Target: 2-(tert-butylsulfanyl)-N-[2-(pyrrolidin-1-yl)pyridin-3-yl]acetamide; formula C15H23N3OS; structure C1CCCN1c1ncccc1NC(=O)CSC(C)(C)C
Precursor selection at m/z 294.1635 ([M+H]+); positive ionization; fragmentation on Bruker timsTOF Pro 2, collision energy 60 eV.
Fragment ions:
strong (>30%): 93.045 120.056 122.072 162.103 164.118
medium (5-30%): 94.053 108.069 109.064 119.061 121.076 132.056 133.063 134.072 158.072 159.080 186.103
CCS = 173.9
